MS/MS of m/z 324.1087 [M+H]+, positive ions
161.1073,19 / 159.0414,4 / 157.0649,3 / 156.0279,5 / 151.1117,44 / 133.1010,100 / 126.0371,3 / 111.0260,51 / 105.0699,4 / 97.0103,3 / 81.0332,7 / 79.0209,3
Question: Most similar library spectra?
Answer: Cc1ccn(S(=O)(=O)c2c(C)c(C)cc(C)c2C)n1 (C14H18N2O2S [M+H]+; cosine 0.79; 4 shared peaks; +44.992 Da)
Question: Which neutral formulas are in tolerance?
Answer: C16H21NO2S2 (+0.2 ppm), C14H15F2N5S (-0.6 ppm), C9H18F4N3O3P (-2.4 ppm); 28 CHNOPSFCl formulas within 5 ppm
Question: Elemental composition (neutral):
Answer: C16H21NO2S2
Question: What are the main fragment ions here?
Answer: 133.1010 C10H13+, 126.0371 C6H8NS+, 111.0260 C6H7S+, 97.0103 C5H5S+
Question: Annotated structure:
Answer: Cc1cc(C)c(C)c(S(=O)(=O)NCCc2ccsc2)c1C
Question: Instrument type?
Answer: Orbitrap ID-X
Question: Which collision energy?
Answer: NCE 30
